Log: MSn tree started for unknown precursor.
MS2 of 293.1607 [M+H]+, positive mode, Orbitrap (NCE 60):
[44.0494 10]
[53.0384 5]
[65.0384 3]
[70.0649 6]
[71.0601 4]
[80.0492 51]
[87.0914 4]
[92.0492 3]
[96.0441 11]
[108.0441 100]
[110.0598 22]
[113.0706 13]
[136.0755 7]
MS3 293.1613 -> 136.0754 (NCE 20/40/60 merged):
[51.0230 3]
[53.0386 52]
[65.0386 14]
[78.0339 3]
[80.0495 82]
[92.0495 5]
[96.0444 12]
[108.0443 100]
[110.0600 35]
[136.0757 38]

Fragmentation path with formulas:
C14H21N4O3+ -(C6H11N3O2)-> C8H10NO+
- Top-ranked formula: C14H20N4O3
- Write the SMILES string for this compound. CCOc1ncccc1CNC(=O)N1CCNC(=O)C1C
